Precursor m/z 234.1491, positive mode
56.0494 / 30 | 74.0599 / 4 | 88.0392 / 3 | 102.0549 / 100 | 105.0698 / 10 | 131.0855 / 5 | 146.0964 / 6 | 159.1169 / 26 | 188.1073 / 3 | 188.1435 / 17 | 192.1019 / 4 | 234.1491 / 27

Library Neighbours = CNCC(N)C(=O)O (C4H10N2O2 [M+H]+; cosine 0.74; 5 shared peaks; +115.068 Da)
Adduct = [M+H]+
Formula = C14H19NO2
Fragments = 192.1019 C11H14NO2+; 188.1435 C13H18N+; 159.1169 C12H15+; 146.0964 C10H12N+; 131.0855 C10H11+; 105.0698 C8H9+; 102.0549 C4H8NO2+; 56.0494 C3H6N+
Neutral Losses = CH2O2 (formic acid (or H2O + CO)) to 188.1435, C2H5NO2 (glycine) to 159.1169
Smiles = Cc1ccccc1C1CC(C)N(CC(=O)O)C1
Instrument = Orbitrap ID-X
Collision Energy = 30% (normalized)
